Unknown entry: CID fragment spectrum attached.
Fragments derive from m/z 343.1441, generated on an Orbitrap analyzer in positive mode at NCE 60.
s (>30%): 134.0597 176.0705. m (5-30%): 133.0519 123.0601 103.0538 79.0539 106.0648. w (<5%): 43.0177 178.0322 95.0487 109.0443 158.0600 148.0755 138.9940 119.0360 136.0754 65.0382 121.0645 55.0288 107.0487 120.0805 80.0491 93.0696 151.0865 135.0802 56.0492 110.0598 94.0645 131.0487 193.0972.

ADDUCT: [M+H]+
NEUTRAL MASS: 342.1380
PRECURSOR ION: C19H20FN2O3+
FRAGMENTS: 176.0705 C10H10NO2+; 134.0597 C8H8NO+; 133.0519 C8H7NO+
DIAGNOSTIC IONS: 109.0443 = fluorobenzyl
FORMULA: C19H19FN2O3
RDBE: 11
GROUPS: amide, benzene ring, furan, aryl fluoride
SMILES: Cc1noc(C)c1-c1ccc(CNC(=O)CCc2ccccc2F)o1
